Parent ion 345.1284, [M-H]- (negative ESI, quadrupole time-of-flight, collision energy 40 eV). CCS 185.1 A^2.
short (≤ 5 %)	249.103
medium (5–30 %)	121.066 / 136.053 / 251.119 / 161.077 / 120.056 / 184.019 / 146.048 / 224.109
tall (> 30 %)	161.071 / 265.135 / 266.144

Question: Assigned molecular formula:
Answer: C18H22N2O3S
Question: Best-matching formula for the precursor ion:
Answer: C18H21N2O3S-
Question: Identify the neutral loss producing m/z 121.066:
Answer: C10H12N2O2S
Question: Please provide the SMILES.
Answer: C1c2cccc(NS(=O)(=O)c3cc(C)c(OC)c(C)c3)c2CN1C
